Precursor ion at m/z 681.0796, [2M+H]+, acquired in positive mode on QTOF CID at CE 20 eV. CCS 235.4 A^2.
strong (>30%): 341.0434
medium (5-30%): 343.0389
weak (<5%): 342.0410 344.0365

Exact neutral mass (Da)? 340.0352. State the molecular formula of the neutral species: C14H13FN2O3S2.
